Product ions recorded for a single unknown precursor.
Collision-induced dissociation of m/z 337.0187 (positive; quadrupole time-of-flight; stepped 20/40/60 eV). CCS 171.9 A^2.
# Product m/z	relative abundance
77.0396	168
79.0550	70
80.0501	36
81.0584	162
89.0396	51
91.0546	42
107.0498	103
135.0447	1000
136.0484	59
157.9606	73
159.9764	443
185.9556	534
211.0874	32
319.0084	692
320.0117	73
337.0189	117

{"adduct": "[M+H]+", "neutral_mass": "336.0110", "formula": "C14H13BrN2O3", "smiles": "Cn1cc(Br)cc1C(=O)NCc1cccc(C(=O)O)c1"}
